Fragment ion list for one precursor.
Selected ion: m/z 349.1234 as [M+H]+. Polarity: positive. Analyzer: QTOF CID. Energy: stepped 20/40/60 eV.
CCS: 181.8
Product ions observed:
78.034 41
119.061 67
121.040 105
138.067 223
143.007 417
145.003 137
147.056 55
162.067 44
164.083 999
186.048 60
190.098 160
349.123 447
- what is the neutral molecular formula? C17H18ClFN4O
- Suggested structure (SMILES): NC(=O)c1ccnc(N2CCN(Cc3c(F)cccc3Cl)CC2)c1
